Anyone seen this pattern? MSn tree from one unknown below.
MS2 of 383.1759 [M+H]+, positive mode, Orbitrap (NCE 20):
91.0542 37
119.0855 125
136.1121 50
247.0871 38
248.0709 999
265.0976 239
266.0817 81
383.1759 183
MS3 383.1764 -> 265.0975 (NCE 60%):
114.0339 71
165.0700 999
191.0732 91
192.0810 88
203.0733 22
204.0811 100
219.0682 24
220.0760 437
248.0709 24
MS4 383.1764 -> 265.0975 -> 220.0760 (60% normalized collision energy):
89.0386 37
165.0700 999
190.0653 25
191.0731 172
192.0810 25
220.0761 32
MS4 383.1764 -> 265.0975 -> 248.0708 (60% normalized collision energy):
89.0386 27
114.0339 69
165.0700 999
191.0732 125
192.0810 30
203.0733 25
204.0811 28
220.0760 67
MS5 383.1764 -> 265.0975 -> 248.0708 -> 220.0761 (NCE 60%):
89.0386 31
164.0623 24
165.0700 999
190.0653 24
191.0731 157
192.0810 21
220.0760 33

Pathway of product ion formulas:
C25H23N2O2+ -(C9H10)-> C16H13N2O2+ -(CH3NO)-> C15H10NO+
C25H23N2O2+ -(C9H10)-> C16H13N2O2+ -(H3N)-> C16H10NO2+ -(CO)-> C15H10NO+
{"formula": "C25H22N2O2", "smiles": "CCC(NC(=O)c1c(O)c(-c2ccccc2)nc2ccccc12)c1ccccc1"}
